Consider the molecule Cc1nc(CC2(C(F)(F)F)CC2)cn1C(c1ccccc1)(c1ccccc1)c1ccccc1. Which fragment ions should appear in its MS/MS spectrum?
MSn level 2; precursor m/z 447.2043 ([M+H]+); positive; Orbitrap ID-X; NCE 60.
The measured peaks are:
91.0538 4
165.0698 100
215.0860 5
228.0937 15
243.1172 31
